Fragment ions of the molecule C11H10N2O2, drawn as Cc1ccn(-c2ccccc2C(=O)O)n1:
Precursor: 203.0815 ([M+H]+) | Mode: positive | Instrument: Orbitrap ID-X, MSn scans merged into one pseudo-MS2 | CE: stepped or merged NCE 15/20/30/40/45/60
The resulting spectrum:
major, above 30% of base peak: 185.0708 [C11H9N2O+]
moderate, 5-30%: 89.0385 [C7H5+], 116.0494, 130.0651, 203.0813 [C11H11N2O2+]
minor, below 5%: 42.0338, 63.0229, 82.0287, 95.0491 [C6H7O+], 103.0541, 140.0494 [C10H6N+], 144.0444, 157.0760 [C10H9N2+], 158.0600, 162.0550, 184.0632 [C11H8N2O+]
